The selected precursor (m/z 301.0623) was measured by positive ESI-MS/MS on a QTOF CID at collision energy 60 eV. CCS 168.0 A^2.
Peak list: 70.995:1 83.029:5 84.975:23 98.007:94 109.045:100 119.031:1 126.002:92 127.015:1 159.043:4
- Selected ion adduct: [M+H]+
- What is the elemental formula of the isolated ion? C13H12F3N2OS+
- What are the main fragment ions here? 159.043 C8H6F3+; 126.002 C5H4NOS+
- Loss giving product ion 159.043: C5H6N2OS
- Chemical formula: C13H11F3N2OS
- What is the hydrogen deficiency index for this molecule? 8
- Please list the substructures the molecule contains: amide, benzene ring, thiazole, trifluoromethyl
- What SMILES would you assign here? Cc1nc(C(=O)NC(c2ccccc2)C(F)(F)F)cs1
